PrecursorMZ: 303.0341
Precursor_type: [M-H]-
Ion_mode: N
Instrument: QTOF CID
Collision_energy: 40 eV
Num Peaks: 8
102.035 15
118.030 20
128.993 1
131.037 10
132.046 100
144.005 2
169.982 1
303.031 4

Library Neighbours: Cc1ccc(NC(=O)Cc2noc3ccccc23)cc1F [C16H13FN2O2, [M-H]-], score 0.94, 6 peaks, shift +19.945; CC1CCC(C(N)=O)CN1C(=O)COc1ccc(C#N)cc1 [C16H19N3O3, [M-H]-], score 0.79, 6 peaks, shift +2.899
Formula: C15H10ClFN2O2
Fragments: 132.046 C8H6NO-; 118.030 C7H4NO-; 102.035 C7H4N-
Smiles: O=C(Cc1noc2ccccc12)Nc1ccc(Cl)c(F)c1
Name: 2-(1,2-benzoxazol-3-yl)-N-(4-chloro-3-fluorophenyl)acetamide
